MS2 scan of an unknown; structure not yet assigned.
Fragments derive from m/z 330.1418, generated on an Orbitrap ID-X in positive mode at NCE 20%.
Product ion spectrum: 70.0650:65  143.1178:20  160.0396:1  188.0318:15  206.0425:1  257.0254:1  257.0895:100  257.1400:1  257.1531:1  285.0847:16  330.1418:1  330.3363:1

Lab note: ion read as [M+H]+, so M = 330.1418 - 1.0073 = 329.1345 Da.
There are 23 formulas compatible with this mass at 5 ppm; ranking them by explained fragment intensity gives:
C13H23N5OS2 +0.4 ppm, 99%
C13H15N9O2 -1.1 ppm, 99%
C15H18F3N3O2 -1.8 ppm, 99%
Fragment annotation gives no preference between C15H18F3N3O2 and C13H15N9O2; C15H18F3N3O2 is the formula (-1.8 ppm, RDBE 7).
Proposed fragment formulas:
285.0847 C13H12F3N2O2+, loss of dimethylamine or ethylamine (C2H7N)
257.0895 C12H12F3N2O+, loss of C3H7NO
188.0318 C8H5F3NO+, loss of C7H14N2O
143.1178 C7H15N2O+, loss of C8H4F3NO
70.0650 C4H8N+, loss of C11H11F3N2O2; pyrrolinium (proline/pyrrolidine immonium)
Parts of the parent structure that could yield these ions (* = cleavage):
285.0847 *C(=O)C1CCCN1C(=O)Cc1cccc(C(F)(F)F)n1
257.0895 *C1CCCN1C(=O)Cc1cccc(C(F)(F)F)n1
188.0318 *C(=O)Cc1cccc(C(F)(F)F)n1
143.1178 *N1CCCC1C(=O)N(C)C
The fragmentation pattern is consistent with CN(C)C(=O)C1CCCN1C(=O)Cc1cccc(C(F)(F)F)n1, formula C15H18F3N3O2.
Positional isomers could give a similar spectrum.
